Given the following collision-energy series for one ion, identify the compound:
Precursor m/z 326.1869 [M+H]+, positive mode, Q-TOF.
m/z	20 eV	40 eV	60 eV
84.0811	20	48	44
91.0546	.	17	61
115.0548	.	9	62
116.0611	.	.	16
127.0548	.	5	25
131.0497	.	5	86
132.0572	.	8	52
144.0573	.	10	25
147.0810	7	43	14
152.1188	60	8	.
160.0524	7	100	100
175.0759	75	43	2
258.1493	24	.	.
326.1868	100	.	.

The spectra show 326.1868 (C19H24N3O2+) as the strongest signal at low energy, with 160.0524 (C8H6N3O+) taking its place at high energy.
FORMULA	C19H23N3O2
SMILES	COc1ccccc1C1CC1C(=O)N1CCCC(n2cccn2)C1
